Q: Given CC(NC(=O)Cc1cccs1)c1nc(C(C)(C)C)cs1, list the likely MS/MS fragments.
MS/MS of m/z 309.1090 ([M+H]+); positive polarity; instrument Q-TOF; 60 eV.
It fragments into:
strong (>30%): 152.0537 [C8H10NS+] 153.0611 [C8H11NS+]
medium (5-30%): 97.0119 [C5H5S+] 112.0225 [C5H6NS+] 138.0382 [C7H8NS+] 168.0853 [C9H14NS+]
weak (<5%): 125.0301 [C6H7NS+]
